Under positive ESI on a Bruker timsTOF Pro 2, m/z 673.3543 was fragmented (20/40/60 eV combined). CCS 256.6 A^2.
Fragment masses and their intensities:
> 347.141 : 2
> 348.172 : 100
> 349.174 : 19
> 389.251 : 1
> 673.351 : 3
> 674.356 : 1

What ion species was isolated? [2M+Na]+
Formula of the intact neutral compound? C16H27N3O2S
